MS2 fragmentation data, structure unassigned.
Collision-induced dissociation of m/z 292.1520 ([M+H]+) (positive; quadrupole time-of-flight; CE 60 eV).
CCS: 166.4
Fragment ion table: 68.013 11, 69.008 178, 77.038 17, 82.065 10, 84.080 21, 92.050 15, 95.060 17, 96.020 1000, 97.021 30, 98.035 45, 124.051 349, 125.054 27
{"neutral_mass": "291.1444", "fragments": "124.051 C5H6N3O+, 98.035 C3H4N3O+, 96.020 C3H2N3O+, 69.008 C2HN2O+", "formula": "C12H17N7O2", "smiles": "CCn1ncc(C(=O)N2CCCCC2c2nc(=O)[nH][nH]2)n1"}
